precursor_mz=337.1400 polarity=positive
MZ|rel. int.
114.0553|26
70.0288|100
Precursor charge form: [M+H]+
Molecular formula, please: C16H20N2O6
Which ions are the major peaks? 114.0553 C5H8NO2+; 70.0288 C3H4NO+
What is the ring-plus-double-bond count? 8
Molecule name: 2-(morpholine-4-carbonyloxy)phenyl morpholine-4-carboxylate
Compound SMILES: O=C(Oc1ccccc1OC(=O)N1CCOCC1)N1CCOCC1
Which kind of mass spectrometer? Bruker timsTOF Pro 2
CE: 60 eV
Collision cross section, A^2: 175.4
